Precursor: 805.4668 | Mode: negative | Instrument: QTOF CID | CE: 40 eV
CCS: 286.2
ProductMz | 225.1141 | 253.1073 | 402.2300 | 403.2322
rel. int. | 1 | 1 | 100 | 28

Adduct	[2M-H]-
Formula	C24H29N5O
Fragments	402.2300 C24H28N5O-
Smiles	CCc1cccc(CC)c1NC(=O)CN1CCCC1c1nc(-c2ccccc2)n[nH]1
Name	N-(2,6-diethylphenyl)-2-[2-(3-phenyl-1H-1,2,4-triazol-5-yl)pyrrolidin-1-yl]acetamide
